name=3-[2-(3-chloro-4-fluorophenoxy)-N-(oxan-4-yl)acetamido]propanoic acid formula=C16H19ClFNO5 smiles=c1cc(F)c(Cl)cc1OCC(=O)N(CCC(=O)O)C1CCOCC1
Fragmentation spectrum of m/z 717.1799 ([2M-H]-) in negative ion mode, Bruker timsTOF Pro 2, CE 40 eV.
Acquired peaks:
Abundant (over 30%): [144.986 [C6H3ClFO-] / 358.086 [C16H18ClFNO5-]]
Less abundant (5 to 30%): [286.065 [C13H14ClFNO3-]]
Low abundance (up to 5%): [172.098 [C8H14NO3-] / 228.059 [C11H12ClFNO-]]
